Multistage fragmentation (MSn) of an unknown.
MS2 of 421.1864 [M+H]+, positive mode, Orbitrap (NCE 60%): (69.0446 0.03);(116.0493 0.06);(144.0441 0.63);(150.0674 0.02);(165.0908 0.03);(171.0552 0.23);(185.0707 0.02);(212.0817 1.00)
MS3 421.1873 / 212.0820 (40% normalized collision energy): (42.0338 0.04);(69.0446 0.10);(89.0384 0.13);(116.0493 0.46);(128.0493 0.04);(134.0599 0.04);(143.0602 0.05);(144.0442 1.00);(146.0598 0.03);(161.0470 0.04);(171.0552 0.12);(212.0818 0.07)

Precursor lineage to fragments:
C23H25N4O4+, minus C11H15NO3 gives C12H10N3O+
FORMULA	C23H24N4O4
SMILES	COc1ccc(CCNC(=O)Cn2c(-c3nnc(C)o3)cc3ccccc32)cc1OC
